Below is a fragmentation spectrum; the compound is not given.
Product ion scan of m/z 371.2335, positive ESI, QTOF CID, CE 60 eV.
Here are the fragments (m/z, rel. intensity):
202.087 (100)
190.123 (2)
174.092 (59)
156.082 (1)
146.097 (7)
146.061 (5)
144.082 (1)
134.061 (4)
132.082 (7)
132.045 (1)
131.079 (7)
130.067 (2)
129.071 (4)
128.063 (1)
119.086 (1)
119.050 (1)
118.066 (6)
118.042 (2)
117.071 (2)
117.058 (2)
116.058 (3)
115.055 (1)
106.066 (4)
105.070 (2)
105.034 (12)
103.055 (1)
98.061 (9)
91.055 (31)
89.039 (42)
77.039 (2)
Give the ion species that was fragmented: [M+H]+
Annotated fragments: 202.087 C12H12NO2+; 174.092 C11H12NO+; 105.034 C7H5O+; 91.055 C7H7+; 89.039 C7H5+
Which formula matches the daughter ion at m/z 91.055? C7H7+
Product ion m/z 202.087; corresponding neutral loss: C10H19NO
Which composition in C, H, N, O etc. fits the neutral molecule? C22H30N2O3
RDBE: 9
Top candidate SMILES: O=C1CCCN1Cc1ccc(C(=O)N2CCC(OC3CCCC3)CC2)cc1
